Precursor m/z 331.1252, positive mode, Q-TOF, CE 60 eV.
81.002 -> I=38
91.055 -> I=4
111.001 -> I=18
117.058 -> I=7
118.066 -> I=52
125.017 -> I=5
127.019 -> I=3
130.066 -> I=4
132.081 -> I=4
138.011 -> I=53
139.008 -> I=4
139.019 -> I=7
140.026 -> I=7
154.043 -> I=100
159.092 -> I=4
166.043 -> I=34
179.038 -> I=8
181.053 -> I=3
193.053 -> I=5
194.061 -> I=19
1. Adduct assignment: [M+H]+
2. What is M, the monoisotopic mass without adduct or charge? 330.1169
3. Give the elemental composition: C15H23ClN2O2S
4. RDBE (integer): 5
5. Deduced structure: CC(CN1CCN(c2ccc(Cl)cc2)CC1)CS(C)(=O)=O
